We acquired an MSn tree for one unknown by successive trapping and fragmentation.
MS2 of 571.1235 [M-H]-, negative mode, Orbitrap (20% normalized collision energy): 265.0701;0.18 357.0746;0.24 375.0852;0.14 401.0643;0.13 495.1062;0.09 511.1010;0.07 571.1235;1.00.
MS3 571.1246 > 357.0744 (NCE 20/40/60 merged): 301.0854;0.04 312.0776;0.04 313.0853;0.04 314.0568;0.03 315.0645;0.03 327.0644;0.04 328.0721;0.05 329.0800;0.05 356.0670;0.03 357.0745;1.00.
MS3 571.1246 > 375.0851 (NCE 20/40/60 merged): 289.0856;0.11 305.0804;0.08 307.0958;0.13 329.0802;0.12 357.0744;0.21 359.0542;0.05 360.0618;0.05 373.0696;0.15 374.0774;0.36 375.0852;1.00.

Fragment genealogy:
C31H23O11- -(C9H10O6)-> C22H13O5-
C31H23O11- -(C9H8O5)-> C22H15O6-
Question: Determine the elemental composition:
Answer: C31H24O11
Question: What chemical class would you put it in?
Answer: Benzopyrans / 1-benzopyrans
Question: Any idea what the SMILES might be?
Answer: COC(=O)C12Oc3cc4c(c(O)c3C(O)=C1C(=O)CCC2O)C1C=CC2(C4)C(=O)c3cc(C)cc(O)c3C(O)=C2C1=O
Question: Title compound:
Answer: Xanthoquinodin A1
Question: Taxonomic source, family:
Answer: Chaetomiaceae
